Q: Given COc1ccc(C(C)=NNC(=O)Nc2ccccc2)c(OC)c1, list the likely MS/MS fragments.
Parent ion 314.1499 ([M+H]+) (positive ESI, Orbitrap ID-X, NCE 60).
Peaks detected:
57.0444 53 C2H5N2+
83.0236 40 C3H3N2O+
95.0488 53 C6H7O+
106.0282 84
121.0644 44 C8H9O+
122.0358 70
148.0389 48
163.0623 100 C9H9NO2+
164.0703 72 C9H10NO2+
165.0544 66
178.0860 58 C10H12NO2+
229.0844 45
